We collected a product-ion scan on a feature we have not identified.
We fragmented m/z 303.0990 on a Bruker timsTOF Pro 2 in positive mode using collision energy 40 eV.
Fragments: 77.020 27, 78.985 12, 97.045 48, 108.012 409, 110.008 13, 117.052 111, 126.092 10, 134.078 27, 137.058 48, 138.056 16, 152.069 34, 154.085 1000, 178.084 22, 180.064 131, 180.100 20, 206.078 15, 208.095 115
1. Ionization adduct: [M+H]+
2. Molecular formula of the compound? C10H17F3N2O3S
3. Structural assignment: CS(=O)(=O)NCCC(=O)N1CCCC(C(F)(F)F)C1
